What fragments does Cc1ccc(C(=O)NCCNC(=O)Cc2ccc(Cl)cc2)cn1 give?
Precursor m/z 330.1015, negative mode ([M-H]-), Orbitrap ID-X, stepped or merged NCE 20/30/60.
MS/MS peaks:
(41.9980;239) CNO-
(85.0401;68) C3H5N2O-
(92.0499;240) C6H6N-
(125.0157;145) C7H6Cl-
(150.9949;226) C8H4ClO-
(178.0977;999) C9H12N3O-
(204.0769;71) C10H10N3O2-
(330.1006;325) C17H17ClN3O2-
